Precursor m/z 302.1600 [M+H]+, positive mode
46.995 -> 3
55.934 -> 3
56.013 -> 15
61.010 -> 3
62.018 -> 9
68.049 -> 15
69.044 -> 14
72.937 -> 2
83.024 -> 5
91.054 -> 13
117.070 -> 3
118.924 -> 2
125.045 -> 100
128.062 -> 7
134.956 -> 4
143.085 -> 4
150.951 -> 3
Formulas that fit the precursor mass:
C10H20ClN9 (-1.0 ppm), C8H24FN7S2 (+2.9 ppm), C15H19N5O2 (-3.8 ppm), C8H24N5O5P (+4.0 ppm); 13 CHNOPSFCl formulas within 5 ppm
From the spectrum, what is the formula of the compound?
C15H19N5O2
Any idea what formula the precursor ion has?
C15H20N5O2+
Determine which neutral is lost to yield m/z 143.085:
C4H9N5O2
Motif-indicating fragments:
91.054 = benzyl/tropylium
What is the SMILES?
n1ncc(NC(=O)N2CC(O)C(Cc3ccccc3)C2)n1C
Instrument:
Orbitrap ID-X
Which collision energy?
NCE 60%
